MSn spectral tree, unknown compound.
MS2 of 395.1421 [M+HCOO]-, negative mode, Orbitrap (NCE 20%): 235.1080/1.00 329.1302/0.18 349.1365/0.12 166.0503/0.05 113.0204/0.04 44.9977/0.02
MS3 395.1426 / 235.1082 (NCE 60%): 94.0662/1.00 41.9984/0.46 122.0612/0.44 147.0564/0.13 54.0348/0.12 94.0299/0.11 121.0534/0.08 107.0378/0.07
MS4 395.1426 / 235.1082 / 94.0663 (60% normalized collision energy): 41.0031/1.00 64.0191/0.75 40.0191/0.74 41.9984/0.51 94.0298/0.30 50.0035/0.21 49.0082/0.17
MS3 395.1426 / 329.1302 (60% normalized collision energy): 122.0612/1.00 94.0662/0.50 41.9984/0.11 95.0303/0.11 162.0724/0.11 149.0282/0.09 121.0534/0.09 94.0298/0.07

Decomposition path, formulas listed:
C19H21F2N2O5-, minus C7H6F2O2 gives C12H15N2O3-, minus C6H7NO3 gives C6H8N-
C19H21F2N2O5-, minus CH3FO2 gives C18H18FN2O3-
What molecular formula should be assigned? C18H20F2N2O3. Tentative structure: CCc1cc(C(=O)NC(CC)C(O)c2c(F)cccc2F)cc(=O)[nH]1.
